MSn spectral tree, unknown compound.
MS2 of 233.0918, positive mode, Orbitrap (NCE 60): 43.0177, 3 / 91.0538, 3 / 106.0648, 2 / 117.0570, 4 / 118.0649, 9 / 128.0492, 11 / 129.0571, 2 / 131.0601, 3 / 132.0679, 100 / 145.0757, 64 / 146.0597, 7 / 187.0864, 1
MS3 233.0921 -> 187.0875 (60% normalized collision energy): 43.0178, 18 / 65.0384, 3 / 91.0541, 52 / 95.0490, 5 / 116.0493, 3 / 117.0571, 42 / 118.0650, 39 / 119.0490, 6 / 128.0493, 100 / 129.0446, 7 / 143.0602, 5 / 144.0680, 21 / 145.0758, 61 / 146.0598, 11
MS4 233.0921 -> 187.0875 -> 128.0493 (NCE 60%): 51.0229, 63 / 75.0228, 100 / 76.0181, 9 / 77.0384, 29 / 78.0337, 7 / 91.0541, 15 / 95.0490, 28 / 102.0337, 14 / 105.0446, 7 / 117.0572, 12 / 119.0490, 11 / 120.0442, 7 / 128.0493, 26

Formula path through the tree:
C12H13N2O3+ -(CH2O2)-> C11H11N2O+ -(C2H5NO)-> C9H6N+
ADDUCT: [M+H]+
FORMULA: C12H12N2O3
SMILES: CC(=O)Nc1cccc2c1ccn2CC(=O)O
